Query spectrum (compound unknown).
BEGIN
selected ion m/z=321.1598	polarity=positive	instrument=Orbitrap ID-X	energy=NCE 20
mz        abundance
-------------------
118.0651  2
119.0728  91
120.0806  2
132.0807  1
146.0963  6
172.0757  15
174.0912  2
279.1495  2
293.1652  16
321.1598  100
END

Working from [M+H]+: M = 321.1598 - 1.0073 = 320.1525 Da.
Candidate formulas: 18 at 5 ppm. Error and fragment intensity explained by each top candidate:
C20H20N2O2 +0.1 ppm, 100%
C10H18F2N8O2 +1.4 ppm, 100%
C15H21ClN6 +2.8 ppm, 89%
C17H21FN2O3 -3.4 ppm, 100%
C8H23F2N6O3P -3.8 ppm, 97%
Parsimony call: C20H20N2O2 (+0.1 ppm, RDBE 12) beats C10H18F2N8O2, which covers the fragments equally but needs more heteroatom kinds.
MS2 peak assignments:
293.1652 C19H21N2O+, loss of carbon monoxide (CO)
172.0757 C11H10NO+, loss of C9H11NO
146.0963 C10H12N+, loss of C10H9NO2
119.0728 C8H9N+, loss of C12H12NO2
Parts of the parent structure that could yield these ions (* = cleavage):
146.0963 *CC(*)N1CCc2ccccc21
119.0728 *N1CCc2ccccc21
The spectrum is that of 3-(2,3-dihydro-1H-indol-1-yl)-1-(2-ethylphenyl)pyrrolidine-2,5-dione, C20H20N2O2, SMILES CCc1ccccc1N1C(=O)CC(N2CCc3ccccc32)C1=O.
